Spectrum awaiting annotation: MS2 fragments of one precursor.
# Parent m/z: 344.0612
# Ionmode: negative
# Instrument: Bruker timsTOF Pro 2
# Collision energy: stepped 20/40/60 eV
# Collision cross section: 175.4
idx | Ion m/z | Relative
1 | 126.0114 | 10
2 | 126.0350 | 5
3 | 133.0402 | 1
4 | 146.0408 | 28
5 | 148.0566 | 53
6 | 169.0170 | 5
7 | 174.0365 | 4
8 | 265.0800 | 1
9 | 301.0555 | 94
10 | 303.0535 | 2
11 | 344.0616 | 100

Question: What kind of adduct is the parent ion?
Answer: [M-H]-
Question: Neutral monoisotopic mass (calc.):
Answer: 345.0680
Question: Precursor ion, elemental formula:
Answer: C17H12ClFN3O2-
Question: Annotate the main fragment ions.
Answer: 301.0555 C16H11ClFN2O-; 148.0566 C9H7FN-; 146.0408 C9H5FN-
Question: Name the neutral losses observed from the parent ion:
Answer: CHNO (isocyanic acid) to 301.0555
Question: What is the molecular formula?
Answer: C17H13ClFN3O2
Question: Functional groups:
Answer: amide, benzene ring, indole, aryl fluoride, aryl chloride
Question: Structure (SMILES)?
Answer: C(=O)(Cc1c[nH]c2cc(F)ccc12)Nc1ccc(Cl)c(C(N)=O)c1
